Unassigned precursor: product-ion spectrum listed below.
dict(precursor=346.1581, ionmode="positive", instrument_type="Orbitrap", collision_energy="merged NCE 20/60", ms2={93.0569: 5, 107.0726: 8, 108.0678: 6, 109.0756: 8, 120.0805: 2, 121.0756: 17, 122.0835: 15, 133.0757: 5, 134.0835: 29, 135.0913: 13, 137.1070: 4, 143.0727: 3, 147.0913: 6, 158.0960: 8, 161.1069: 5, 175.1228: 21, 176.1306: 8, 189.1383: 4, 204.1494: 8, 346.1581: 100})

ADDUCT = [M+H]+
NEUTRAL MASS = 345.1511
PRECURSOR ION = C18H24N3O2S+
FRAGMENTS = 204.1494 C12H18N3+; 175.1228 C11H15N2+; 158.0960 C11H12N+; 135.0913 C8H11N2+; 134.0835 C8H10N2+; 122.0835 C7H10N2+; 121.0756 C7H9N2+; 109.0756 C6H9N2+
FORMULA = C18H23N3O2S
RDBE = 9
GROUPS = aniline nitrogen, sulfonamide, benzene ring, pyridine, piperidine
SMILES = Cc1cc(N2CCC(CNS(=O)(=O)c3ccccc3)CC2)ccn1
